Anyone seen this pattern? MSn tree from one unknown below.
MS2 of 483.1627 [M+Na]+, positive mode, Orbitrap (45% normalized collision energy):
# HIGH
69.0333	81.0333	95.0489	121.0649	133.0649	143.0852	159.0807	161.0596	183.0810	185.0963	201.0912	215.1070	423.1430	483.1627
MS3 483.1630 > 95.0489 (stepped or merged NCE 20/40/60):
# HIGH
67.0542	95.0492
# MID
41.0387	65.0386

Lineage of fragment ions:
C24H28NaO9+ -(C18H21NaO8)-> C6H7O+
FORMULA	C24H28O9
CLASS	Prenol lipids / Terpene lactones
NP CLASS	Terpenoids / Diterpenoids
NAME	Teucryeminone
SMILES	O=C(C)OC1CCC2C3(CC(c4ccoc4)OC3=O)C(C)CC(=O)C2(COC(C)=O)C12CO2
